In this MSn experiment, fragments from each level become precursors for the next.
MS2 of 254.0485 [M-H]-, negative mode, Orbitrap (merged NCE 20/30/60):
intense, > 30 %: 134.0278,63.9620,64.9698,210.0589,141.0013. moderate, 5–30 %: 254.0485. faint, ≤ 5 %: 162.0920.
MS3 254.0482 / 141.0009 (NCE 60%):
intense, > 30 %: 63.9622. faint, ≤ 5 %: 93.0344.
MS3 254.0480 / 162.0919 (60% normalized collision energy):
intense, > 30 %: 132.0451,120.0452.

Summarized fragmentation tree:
C11H12NO4S-, minus C5H7NO2 gives C6H5O2S-
1. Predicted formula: C11H13NO4S
2. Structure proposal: O=C(O)c1cccc(S(=O)(=O)N2CCCC2)c1
